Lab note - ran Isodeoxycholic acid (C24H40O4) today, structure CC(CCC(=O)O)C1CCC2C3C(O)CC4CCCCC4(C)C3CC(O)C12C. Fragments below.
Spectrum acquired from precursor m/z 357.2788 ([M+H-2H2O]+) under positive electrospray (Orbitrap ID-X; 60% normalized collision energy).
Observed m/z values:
strong (>30%): 133.1008 [C10H13+] 119.0848 [C9H11+] 109.1009 [C8H13+] 105.0699 [C8H9+] 95.0850 [C7H11+] 93.0697 [C7H9+] 81.0694 [C6H9+] 67.0538 [C5H7+]
